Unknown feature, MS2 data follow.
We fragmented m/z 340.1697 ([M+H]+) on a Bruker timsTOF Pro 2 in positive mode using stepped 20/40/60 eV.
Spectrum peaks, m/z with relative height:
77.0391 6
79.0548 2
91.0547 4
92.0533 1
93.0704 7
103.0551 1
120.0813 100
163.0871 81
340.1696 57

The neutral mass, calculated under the [M+H]+ assumption, is 340.1697 - 1.0073 = 339.1624 Da.
Formula: C16H25N3O3S, +2.2 ppm, RDBE 6 (one of 42 candidates at 10 ppm).
Fragment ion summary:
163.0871 C9H11N2O+, loss of C7H15NO2S
120.0813 C8H10N+, loss of C8H16N2O3S
93.0704 C7H9+, loss of C9H17N3O3S
91.0547 C7H7+, loss of C9H19N3O3S
77.0391 C6H5+, loss of C10H21N3O3S
We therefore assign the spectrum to n1c(CNC(=O)N2CCC(C)(C)S(=O)(=O)CC2)ccc(C)c1C, a compound of formula C16H25N3O3S.
